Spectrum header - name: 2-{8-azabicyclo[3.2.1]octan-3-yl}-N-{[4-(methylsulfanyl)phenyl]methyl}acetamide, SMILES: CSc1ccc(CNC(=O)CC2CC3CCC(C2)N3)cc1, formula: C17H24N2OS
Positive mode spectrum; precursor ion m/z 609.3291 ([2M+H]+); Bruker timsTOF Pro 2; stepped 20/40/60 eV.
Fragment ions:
- large (over 30%): 305.168, 152.107
- medium (5 to 30%): 137.043
- small (up to 5%): 109.103, 121.012
Collision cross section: 235.1
